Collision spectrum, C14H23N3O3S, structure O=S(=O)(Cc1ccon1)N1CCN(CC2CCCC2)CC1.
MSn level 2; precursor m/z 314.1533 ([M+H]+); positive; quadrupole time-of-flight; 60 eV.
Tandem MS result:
99.092 (int. 1.00) <C5H11N2+>
70.065 (int. 0.33) <C4H8N+>
85.076 (int. 0.17) <C4H9N2+>
84.069 (int. 0.12) <C4H8N2+>
87.092 (int. 0.10) <C4H11N2+>
126.128 (int. 0.06) <C8H16N+>
83.086 (int. 0.05) <C6H11+>
83.061 (int. 0.03) <C4H7N2+>
169.171 (int. 0.02) <C10H21N2+>
72.081 (int. 0.02) <C4H10N+>
Collision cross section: 169.4
